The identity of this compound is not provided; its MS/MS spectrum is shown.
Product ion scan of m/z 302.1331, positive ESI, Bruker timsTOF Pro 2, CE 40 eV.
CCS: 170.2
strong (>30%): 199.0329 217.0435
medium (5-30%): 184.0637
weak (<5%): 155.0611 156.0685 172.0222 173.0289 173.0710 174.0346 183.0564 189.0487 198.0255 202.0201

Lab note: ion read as [M+H]+, so M = 302.1331 - 1.0073 = 301.1258 Da.
31 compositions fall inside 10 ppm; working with C16H19N3OS (+3.1 ppm; RDBE 9).
Can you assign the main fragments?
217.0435 C11H9N2OS+, loss of C5H11N
202.0201 C10H6N2OS+, loss of C6H14N
199.0329 C11H7N2S+, loss of C5H13NO
Suggested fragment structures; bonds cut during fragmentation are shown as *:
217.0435 *C(=O)Nc1cccnc1-c1ccc(C)s1
202.0201 *C(=O)Nc1cccnc1-c1ccc(*)s1
Formula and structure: C16H19N3OS; CCN(C(=O)Nc1cccnc1-c1ccc(C)s1)C1CC1
